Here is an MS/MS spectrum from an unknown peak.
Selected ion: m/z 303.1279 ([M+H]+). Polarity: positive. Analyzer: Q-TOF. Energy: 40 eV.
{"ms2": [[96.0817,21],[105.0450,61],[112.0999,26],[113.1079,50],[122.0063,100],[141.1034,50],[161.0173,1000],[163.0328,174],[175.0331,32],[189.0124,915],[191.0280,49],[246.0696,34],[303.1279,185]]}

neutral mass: 302.1201
precursor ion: C15H19N4OS+
fragments: 246.0696 C12H12N3OS+; 191.0280 C9H7N2OS+; 189.0124 C9H5N2OS+; 163.0328 C8H7N2S+; 161.0173 C8H5N2S+; 141.1034 C7H13N2O+; 113.1079 C6H13N2+; 105.0450 C6H5N2+
formula: C15H18N4OS
rdbe: 9
groups: amide, secondary amine, pyridine, piperazine, thiazole
smiles: c1(C(=O)N2CC(C)NC(C)C2)cnc(-c2ccccn2)s1
